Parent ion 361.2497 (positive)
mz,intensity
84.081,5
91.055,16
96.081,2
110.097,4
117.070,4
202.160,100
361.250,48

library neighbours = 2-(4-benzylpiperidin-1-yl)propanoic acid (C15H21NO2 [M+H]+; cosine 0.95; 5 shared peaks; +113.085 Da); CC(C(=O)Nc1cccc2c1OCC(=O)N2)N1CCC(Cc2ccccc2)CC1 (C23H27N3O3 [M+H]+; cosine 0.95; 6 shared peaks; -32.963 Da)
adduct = [M+H]+
candidate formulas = C21H32N2O3 (+3.1 ppm), C16H32F4N2O2 (+6.8 ppm), C14H29FN8O2 (+7.4 ppm); 20 CHNOPSFCl formulas within 10 ppm
formula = C21H32N2O3
precursor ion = C21H33N2O3+
smiles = CC(C)CC(NC(=O)C(C)N1CCC(Cc2ccccc2)CC1)C(=O)O
instrument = Bruker timsTOF Pro 2
collision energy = stepped 20/40/60 eV
ccs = 199.6
